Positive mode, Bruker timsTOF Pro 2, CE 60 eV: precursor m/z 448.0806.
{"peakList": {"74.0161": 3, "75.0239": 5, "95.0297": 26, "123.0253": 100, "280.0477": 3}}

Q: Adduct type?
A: [M+H]+
Q: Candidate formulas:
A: C10H20Cl2F4N7O2P (+0.9 ppm), C20H18FN3O4S2 (+2.3 ppm), C21H18ClNO8 (+2.7 ppm), C13H18F4N5O4PS (-4.5 ppm), C11H24ClF2N3O7S2 (+4.7 ppm); 316 CHNOPSFCl formulas within 10 ppm
Q: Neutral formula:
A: C20H18FN3O4S2
Q: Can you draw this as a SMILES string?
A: O=C(Nc1nc(-c2ccc(S(=O)(=O)N3CCOCC3)cc2)cs1)c1ccccc1F
